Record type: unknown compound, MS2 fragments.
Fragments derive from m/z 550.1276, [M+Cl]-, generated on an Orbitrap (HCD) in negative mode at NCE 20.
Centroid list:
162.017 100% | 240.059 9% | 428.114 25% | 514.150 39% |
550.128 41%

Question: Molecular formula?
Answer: C27H25ClF3N3O2
Question: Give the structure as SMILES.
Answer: CC(NC(=O)C(C)(C)Oc1ccc(C(F)(F)F)cn1)C(Cc1ccc(Cl)cc1)c1cccc(C#N)c1
